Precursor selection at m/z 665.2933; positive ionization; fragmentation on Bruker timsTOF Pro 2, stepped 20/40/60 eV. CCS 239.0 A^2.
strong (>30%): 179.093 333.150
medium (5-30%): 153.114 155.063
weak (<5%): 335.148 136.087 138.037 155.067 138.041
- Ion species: [2M+H]+
- What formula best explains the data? C15H20N6OS
- Translate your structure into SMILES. O=C(NCCc1nnc2n1CCC2)NCc1csc(C2CC2)n1
